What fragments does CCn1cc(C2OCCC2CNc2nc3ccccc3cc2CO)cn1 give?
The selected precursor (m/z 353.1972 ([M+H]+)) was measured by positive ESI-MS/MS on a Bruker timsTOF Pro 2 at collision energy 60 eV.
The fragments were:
81.0460 (21), 115.0548 (503), 116.0513 (180), 140.0502 (157), 142.0658 (999), 168.0688 (34), 169.0766 (130)
